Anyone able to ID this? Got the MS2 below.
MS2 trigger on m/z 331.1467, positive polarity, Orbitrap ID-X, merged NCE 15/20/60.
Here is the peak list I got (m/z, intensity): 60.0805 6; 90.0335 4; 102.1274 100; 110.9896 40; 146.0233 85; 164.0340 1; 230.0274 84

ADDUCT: [M+H]+
FORMULA: C18H22N2O2S
NAME: N-[2-(dipropylcarbamoyl)phenyl]thiophene-2-carboxamide
SMILES: c1cccc(NC(=O)c2cccs2)c1C(=O)N(CCC)CCC
